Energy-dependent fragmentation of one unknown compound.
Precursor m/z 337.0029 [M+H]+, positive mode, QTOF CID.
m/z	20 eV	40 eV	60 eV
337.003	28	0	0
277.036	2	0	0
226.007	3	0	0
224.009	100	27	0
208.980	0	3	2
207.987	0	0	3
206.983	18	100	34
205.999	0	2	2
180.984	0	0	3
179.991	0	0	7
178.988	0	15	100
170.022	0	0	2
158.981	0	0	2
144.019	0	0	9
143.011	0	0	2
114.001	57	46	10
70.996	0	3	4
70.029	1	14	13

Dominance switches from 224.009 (C8H6ClF3NO+) to 178.988 (C7H3ClF3+) across the collision energy range.
Fragments: 224.009 C8H6ClF3NO+; 178.988 C7H3ClF3+
Formula: C12H8ClF3N2O2S
Smiles: O=C(NCc1csc(=O)[nH]1)c1ccc(C(F)(F)F)cc1Cl
